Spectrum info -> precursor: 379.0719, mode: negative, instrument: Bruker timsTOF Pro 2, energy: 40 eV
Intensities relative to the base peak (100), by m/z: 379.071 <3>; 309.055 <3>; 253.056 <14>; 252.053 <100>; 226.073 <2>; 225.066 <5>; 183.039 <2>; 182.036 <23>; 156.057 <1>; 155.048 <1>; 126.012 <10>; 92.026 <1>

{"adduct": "[M-H]-", "formula": "C18H13ClN6O2", "smiles": "O=C(Cc1ccc(Cl)cn1)Nc1ccc(-n2ncc3c(=O)[nH]cnc32)cc1", "name": "2-(5-chloropyridin-2-yl)-N-(4-{4-oxo-1H,4H,5H-pyrazolo[3,4-d]pyrimidin-1-yl}phenyl)acetamide"}
